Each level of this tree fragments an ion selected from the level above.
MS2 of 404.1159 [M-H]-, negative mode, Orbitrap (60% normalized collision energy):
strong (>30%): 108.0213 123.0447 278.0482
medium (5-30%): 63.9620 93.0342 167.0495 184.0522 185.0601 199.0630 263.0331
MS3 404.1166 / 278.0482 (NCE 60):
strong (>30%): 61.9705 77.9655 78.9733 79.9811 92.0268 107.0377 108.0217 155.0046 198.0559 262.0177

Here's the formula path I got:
C20H22NO6S-, minus C7H10O2 gives C13H12NO4S-
{"formula": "C20H23NO6S", "smiles": "c1(OC)ccccc1Oc1ccc(S(=O)(=O)NC2(C(=O)O)CCCCC2)cc1"}
